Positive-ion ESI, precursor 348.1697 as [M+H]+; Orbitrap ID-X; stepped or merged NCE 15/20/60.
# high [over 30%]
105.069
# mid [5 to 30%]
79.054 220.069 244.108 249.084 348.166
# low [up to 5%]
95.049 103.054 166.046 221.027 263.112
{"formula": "C21H21N3O2", "rdbe": "13", "smiles": "Cc1ccc(Cn2nc(C(=O)NC(C)c3ccccc3)ccc2=O)cc1"}
